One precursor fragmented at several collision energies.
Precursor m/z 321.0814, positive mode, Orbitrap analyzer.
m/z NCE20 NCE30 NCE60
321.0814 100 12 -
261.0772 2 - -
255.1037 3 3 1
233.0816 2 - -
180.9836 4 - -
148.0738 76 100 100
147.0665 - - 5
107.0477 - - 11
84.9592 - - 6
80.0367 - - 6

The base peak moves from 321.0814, C14H14FN4O2S+, at the lowest energy to 148.0738, C7H8N4+, at the highest.
1. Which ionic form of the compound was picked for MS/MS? [M+H]+
2. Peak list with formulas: 148.0738 C7H8N4+
3. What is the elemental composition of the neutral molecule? C14H13FN4O2S
4. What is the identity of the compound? 4-FLUORO-3-METHYL-N-{2-METHYL-[1,2,4]TRIAZOLO[1,5-A]PYRIDIN-8-YL}BENZENE-1-SULFONAMIDE
5. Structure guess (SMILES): Cc1nc2c(NS(=O)(=O)c3ccc(F)c(C)c3)cccn2n1
